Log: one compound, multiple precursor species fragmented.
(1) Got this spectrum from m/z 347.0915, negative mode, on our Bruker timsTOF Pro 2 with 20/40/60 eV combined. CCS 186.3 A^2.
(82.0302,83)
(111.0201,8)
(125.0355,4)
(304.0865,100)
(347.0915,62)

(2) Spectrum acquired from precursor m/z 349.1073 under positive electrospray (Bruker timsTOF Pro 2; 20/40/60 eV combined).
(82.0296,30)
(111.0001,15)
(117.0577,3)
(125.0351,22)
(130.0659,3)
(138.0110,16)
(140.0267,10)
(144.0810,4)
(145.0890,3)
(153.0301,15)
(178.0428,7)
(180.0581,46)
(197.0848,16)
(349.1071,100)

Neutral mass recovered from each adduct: 348.0988 from 347.0915 as [M-H]-, 348.1000 from 349.1073 as [M+H]+.
FORMULA	C16H17ClN4O3
FRAGMENTS	from the [M+H]+ precursor, 197.0848 C10H14ClN2+; 180.0581 C10H11ClN+; 138.0110 C7H5ClN+; 125.0351 C5H5N2O2+; 82.0296 C4H4NO+
SMILES	O=C(Cn1ccc(=O)[nH]c1=O)NC1CCN(c2cccc(Cl)c2)C1
